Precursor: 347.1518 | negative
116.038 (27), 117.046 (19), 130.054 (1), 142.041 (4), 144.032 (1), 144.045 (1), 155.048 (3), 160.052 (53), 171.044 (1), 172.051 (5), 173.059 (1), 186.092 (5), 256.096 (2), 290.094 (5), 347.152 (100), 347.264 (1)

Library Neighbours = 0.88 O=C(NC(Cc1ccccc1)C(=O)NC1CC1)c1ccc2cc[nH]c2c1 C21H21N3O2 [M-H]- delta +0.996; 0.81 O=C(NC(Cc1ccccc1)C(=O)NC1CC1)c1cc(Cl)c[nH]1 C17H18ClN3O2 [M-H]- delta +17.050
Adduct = [M-H]-
Neutral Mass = 348.1586
Candidate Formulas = C20H20N4O2 (+1.3 ppm), C14H27F3O4S (+2.5 ppm), C16H26ClFN2O3 (-7.2 ppm); 61 CHNOPSFCl formulas within 10 ppm
Formula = C20H20N4O2
Smiles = O=C(NC(Cc1ccccc1)C(=O)NC1CC1)c1cccc2[nH]ncc12
Instrument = Bruker timsTOF Pro 2
Collision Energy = stepped 20/40/60 eV
Ccs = 187.8
